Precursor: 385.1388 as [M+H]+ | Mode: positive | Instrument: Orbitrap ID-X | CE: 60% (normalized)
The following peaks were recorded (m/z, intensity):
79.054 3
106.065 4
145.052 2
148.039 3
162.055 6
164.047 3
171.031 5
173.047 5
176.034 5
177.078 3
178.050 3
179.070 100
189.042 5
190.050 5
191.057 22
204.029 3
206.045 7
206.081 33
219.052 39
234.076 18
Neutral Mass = 384.1321
Precursor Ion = C20H21N2O6+
Fragments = 219.052 C11H9NO4+; 206.081 C11H12NO3+; 191.057 C10H9NO3+
Formula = C20H20N2O6
Rdbe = 12
Groups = carboxylic acid, amide, methoxy, benzene ring, indole
Smiles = COc1cc2cc(C(=O)NC(C(=O)O)c3ccccc3)[nH]c2c(OC)c1OC
